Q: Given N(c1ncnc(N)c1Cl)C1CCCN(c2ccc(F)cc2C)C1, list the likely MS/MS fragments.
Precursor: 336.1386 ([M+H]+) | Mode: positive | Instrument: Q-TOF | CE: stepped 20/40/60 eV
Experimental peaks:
mz:
109.046 135.049 136.056 138.072 148.057 149.065 150.072 162.072 164.088 176.088 177.096 190.103 192.119 336.139
rel. int.:
0.061 0.033 0.148 0.023 0.037 0.051 0.030 0.020 0.097 0.031 0.064 0.030 1.000 0.387
ann:
[C7H6F+] [C8H6FN+] [C8H7FN+] [C8H9FN+] [C9H7FN+] [C9H8FN+] [C9H9FN+] [C10H9FN+] [C10H11FN+] [C11H11FN+] [C11H12FN+] [C12H13FN+] [C12H15FN+] [C16H20ClFN5+]
CCS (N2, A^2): 181.3
